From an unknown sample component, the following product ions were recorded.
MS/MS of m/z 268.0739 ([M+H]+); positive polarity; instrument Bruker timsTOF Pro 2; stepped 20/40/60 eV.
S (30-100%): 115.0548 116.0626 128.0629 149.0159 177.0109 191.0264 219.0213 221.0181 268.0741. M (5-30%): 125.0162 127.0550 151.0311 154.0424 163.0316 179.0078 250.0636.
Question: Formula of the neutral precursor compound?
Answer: C13H14ClNO3
Question: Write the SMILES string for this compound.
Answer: CN1C(=O)CCC(C(=O)O)C1c1cccc(Cl)c1
Question: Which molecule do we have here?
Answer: 2-(3-chlorophenyl)-1-methyl-6-oxopiperidine-3-carboxylic acid
